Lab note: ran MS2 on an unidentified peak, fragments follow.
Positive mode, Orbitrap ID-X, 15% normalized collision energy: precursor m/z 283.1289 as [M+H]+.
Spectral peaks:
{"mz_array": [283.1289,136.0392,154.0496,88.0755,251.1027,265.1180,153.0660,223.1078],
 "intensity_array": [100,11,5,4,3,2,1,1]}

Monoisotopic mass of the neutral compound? 282.1216
Which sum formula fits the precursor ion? C13H19N2O5+
Peak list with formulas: 251.1027 C12H15N2O4+, 154.0496 C7H8NO3+, 136.0392 C7H6NO2+, 88.0755 C4H10NO+
Which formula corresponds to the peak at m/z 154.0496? C7H8NO3+
Which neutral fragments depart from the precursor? CH4O (methanol) to 251.1027
Candidate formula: C13H18N2O5
What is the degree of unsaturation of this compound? 6
What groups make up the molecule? carboxylic acid; amide; methoxy; pyridine
Give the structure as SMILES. COCC(C)(CC(=O)O)NC(=O)c1ccc(=O)n(C)c1
